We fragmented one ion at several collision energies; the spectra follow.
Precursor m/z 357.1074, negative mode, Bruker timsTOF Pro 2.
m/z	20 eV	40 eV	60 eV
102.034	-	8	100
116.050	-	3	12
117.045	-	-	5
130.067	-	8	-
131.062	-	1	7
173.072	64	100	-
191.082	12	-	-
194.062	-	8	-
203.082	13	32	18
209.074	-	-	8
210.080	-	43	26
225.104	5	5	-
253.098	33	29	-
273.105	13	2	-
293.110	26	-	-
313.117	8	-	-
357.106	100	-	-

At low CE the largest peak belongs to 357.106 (C16H16F3N2O4-); by high CE, 102.034 (C7H4N-) is largest.
Adduct	[M-H]-
Fragments	293.110 C15H15F2N2O2-, 253.098 C15H13N2O2-, 210.080 C13H10N2O-, 203.082 C11H11N2O2-, 191.082 C10H11N2O2-, 173.072 C10H9N2O-, 116.050 C8H6N-, 102.034 C7H4N-
Formula	C16H17F3N2O4
Smiles	CC(=O)NCc1ccc(C(=O)N2CC(C(=O)O)C(C(F)(F)F)C2)cc1
